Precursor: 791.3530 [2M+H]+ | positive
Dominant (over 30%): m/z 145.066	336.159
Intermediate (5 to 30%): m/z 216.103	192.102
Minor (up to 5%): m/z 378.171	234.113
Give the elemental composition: C23H25NO5
Canonical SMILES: c12cc(C(=O)N3CCc4cc(OC)c(OC)cc4C3CC(=O)O)ccc1CCC2
MS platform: Bruker timsTOF Pro 2
Collision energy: 60 eV
CCS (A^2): 289.6
